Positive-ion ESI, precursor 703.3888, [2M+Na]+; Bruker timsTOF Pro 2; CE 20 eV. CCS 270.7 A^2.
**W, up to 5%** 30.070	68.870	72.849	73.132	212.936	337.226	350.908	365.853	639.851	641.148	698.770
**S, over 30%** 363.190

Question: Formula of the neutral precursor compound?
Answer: C18H24N6O
Question: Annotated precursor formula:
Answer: C36H48N12NaO2+
Question: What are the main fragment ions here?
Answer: 363.190 C18H24N6NaO+
